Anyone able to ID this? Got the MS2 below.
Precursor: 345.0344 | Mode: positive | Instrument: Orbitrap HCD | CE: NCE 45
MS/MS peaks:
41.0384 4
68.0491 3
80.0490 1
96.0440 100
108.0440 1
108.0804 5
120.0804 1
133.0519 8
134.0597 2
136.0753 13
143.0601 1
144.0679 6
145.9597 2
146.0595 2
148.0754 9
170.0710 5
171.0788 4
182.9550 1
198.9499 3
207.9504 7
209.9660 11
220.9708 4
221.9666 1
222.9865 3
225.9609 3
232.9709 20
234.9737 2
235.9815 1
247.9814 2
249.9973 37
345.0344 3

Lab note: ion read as [M+H]+, so M = 345.0344 - 1.0073 = 344.0271 Da.
Allowing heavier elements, C15H13BrN4O fits at -0.4 ppm (RDBE 11).
Formulas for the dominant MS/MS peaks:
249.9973 C10H9BrN3+, loss of C5H5NO
232.9709 C10H6BrN2+, loss of C5H8N2O
209.9660 C7H5BrN3+, loss of C8H9NO
136.0753 C8H10NO+, loss of C7H4BrN3
96.0440 C5H6NO+, loss of C10H8BrN3
Bond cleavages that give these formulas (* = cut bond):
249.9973 *CC1CN(c2ncc(Br)cc2C#N)C1
96.0440 *Oc1cccnc1
So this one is 5-bromo-2-{3-[(pyridin-3-yloxy)methyl]azetidin-1-yl}pyridine-3-carbonitrile, C15H13BrN4O, with SMILES N#Cc1cc(Br)cnc1N1CC(COc2cccnc2)C1.
